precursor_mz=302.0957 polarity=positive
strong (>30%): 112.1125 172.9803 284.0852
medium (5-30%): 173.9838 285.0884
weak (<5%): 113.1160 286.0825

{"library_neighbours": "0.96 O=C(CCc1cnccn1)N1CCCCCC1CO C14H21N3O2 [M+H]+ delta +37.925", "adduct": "[M+H]+", "formula": "C14H17ClFNO3", "precursor_ion": "C14H18ClFNO3+", "smiles": "CC(C)(O)C1CCCN1C(=O)c1cc(F)c(O)c(Cl)c1", "instrument": "Bruker timsTOF Pro 2", "collision_energy": "20 eV", "ccs": "166.6"}
